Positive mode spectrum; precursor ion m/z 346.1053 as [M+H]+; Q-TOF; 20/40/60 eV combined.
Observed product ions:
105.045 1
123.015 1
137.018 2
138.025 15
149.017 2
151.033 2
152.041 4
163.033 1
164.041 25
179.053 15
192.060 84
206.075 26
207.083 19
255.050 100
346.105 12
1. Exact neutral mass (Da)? 345.0970
2. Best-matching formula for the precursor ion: C17H20N3OS2+
3. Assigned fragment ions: 255.050 C10H13N3OS2+; 206.075 C10H12N3S+; 192.060 C9H10N3S+; 164.041 C8H8N2S+
4. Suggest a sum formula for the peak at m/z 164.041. C8H8N2S+
5. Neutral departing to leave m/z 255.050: C7H7
6. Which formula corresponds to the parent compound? C17H19N3OS2
7. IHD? 10
8. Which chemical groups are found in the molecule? aniline nitrogen, benzene ring, thiophene, pyrimidine
9. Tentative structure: Cc1nc(NCCS(=O)Cc2ccccc2)c2c(C)csc2n1
10. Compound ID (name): 2,5-dimethyl-N-(2-phenylmethanesulfinylethyl)thieno[2,3-d]pyrimidin-4-amine
